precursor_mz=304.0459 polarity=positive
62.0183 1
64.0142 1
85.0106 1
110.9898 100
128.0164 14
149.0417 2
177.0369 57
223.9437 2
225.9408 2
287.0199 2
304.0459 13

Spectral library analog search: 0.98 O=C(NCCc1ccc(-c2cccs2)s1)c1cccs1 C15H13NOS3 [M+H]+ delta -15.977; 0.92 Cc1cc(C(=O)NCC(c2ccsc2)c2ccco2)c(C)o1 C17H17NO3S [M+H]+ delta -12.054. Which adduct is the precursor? [M+H]+. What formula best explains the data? C15H13NO2S2. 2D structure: O=C(NCCc1ccc(-c2ccoc2)s1)c1ccsc1. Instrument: Orbitrap ID-X. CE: NCE 20%.
